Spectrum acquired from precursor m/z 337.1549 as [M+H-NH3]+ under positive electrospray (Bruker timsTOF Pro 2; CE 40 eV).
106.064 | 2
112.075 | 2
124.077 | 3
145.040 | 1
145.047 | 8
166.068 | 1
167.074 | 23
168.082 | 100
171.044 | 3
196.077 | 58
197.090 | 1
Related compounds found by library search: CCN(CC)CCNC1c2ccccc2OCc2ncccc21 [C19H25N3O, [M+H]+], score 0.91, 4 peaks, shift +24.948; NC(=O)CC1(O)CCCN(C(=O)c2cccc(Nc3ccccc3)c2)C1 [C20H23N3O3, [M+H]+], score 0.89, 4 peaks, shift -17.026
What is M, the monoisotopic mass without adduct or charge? 353.1739
Give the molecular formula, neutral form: C20H23N3O3
Which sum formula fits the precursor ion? C20H21N2O3+
Write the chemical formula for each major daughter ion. 196.077 C13H10NO+, 168.082 C12H10N+, 167.074 C12H9N+, 124.077 C7H10NO+
SMILES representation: COCC1(C(N)=O)CCCN1C(=O)c1cccc(Nc2ccccc2)c1
